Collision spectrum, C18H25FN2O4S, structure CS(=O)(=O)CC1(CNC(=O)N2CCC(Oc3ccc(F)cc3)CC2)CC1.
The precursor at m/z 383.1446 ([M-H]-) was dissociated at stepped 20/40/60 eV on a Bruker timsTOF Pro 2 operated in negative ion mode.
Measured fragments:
111.0259[100] <C6H4FO->;383.1452[81] <C18H24FN2O4S->;78.9869[33] <CH3O2S->;63.9630[10] <O2S->;188.0387[8] <C7H10NO3S->;271.1112[5] <C12H19N2O3S->
CCS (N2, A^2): 197.1
